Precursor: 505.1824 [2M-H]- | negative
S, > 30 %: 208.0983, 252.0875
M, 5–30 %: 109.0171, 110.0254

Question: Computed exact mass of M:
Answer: 253.0950
Question: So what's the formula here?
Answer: C12H15NO5
Question: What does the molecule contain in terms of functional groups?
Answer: carboxylic acid; amide; furan
Question: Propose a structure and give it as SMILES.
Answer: N(C(=O)c1ccc(C(=O)O)o1)C(C)C1CCCO1
Question: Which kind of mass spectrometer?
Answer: Bruker timsTOF Pro 2
Question: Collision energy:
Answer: stepped 20/40/60 eV
Question: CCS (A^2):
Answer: 221.5
